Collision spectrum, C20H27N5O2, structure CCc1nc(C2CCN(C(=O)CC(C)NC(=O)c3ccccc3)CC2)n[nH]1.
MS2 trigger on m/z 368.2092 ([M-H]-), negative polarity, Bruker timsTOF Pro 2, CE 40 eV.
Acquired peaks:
x 120.0452 relInt 14 assignment C7H6NO-; x 150.1034 relInt 4 assignment C8H12N3-; x 162.1041 relInt 3 assignment C9H12N3-; x 177.1146 relInt 2 assignment C9H13N4-; x 179.1301 relInt 100 assignment C9H15N4-; x 247.1578 relInt 28 assignment C13H19N4O-
